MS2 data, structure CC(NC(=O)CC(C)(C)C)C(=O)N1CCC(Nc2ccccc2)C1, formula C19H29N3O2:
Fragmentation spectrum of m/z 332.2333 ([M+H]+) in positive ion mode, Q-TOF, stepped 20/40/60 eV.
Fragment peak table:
STRONG (>30%) | 163.1237
MEDIUM (5-30%) | 118.0655 / 135.0925 / 170.1180 / 234.1607 / 332.2341
WEAK (<5%) | 70.0656 / 134.0970 / 142.1231
